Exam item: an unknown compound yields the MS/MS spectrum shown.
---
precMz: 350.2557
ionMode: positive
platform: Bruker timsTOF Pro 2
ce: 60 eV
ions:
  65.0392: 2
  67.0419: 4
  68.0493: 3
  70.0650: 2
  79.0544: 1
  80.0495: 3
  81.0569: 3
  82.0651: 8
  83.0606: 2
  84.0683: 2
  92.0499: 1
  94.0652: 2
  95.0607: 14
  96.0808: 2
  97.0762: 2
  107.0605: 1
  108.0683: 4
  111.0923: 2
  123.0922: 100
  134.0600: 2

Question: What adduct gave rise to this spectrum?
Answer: [M+H]+
Question: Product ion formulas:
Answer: 123.0922 C7H11N2+, 95.0607 C5H7N2+, 82.0651 C5H8N+
Question: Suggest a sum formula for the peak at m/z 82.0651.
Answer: C5H8N+
Question: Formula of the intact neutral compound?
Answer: C18H31N5O2
Question: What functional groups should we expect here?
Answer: amide; tertiary amine; piperazine; morpholine; pyrazole
Question: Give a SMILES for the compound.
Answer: CCc1nn(C)cc1CN1CCN(C(C)C(=O)N2CCOCC2)CC1
